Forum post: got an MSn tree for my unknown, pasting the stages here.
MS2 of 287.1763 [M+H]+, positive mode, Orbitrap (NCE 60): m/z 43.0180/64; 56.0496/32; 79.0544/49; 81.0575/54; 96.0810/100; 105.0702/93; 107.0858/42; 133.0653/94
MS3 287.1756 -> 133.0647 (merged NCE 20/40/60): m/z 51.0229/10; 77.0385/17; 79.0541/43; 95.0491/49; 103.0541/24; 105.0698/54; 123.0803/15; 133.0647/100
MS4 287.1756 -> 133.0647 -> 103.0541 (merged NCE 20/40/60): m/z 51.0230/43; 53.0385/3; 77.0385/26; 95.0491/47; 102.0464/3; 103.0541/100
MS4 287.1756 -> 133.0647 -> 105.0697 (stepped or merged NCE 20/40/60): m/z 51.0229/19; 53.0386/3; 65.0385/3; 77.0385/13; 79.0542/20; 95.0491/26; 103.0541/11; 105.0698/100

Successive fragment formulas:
C17H23N2O2+ -(C8H14N2O)-> C9H9O+ -(CH2O)-> C8H7+
C17H23N2O2+ -(C8H14N2O)-> C9H9O+ -(CO)-> C8H9+
{"formula": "C17H22N2O2", "smiles": "N(C(=O)c1ccc(C)cc1C)C(CC)c1c(C)noc1C"}
